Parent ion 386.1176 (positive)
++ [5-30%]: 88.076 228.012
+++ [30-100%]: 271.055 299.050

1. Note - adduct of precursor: [M+H]+
2. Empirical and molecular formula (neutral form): C19H19N3O4S
3. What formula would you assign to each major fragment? 299.050 C15H11N2O3S+, 271.055 C14H11N2O2S+, 88.076 C4H10NO+
4. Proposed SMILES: CC(NC(=O)c1csc(-c2cc3ccccc3o2)n1)C(=O)N1CCOCC1
5. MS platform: Bruker timsTOF Pro 2
6. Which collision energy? 20 eV
7. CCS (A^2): 271.3
